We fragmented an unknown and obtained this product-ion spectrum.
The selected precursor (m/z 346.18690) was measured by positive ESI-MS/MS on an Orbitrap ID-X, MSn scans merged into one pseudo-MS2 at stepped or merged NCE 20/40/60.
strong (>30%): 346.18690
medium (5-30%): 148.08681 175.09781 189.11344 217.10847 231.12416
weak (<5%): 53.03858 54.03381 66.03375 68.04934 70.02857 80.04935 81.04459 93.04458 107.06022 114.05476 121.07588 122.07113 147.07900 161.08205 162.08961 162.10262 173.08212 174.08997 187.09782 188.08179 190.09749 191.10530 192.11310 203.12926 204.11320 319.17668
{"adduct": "[M+H]+", "formula": "C17H23N5O3", "smiles": "Cc1cc(N2CCOC(C(=O)N3CCOCC3)C2)n2nc(C)cc2n1"}
